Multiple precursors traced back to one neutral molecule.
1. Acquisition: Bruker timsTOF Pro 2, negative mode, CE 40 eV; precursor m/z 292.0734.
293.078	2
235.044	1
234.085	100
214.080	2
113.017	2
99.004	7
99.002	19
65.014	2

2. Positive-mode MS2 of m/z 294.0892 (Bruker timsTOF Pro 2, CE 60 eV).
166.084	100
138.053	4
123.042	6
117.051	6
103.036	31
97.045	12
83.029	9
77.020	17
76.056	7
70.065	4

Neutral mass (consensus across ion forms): 293.0807 from 292.0734 as [M-H]-, 293.0819 from 294.0892 as [M+H]+
1. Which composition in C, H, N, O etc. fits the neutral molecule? C11H14F3N3OS
2. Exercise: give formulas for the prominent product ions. from the [M-H]- precursor, 99.002 C3H3N2S-
3. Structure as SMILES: O=C(CN1CCCC(C(F)(F)F)C1)Nc1nccs1
4. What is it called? N-(1,3-thiazol-2-yl)-2-[3-(trifluoromethyl)piperidin-1-yl]acetamide
